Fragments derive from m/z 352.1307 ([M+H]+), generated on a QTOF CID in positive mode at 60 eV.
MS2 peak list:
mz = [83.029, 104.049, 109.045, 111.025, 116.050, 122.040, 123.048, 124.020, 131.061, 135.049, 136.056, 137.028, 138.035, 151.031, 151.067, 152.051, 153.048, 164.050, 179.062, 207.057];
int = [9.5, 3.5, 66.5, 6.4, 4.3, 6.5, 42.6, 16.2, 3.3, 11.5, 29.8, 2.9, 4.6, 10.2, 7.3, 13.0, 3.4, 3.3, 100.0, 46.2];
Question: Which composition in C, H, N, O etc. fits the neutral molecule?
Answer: C16H18FN3O5
Question: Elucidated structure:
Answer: O=C(O)CC1COCCN1C(=O)c1cc(N2CCNC2=O)ccc1F
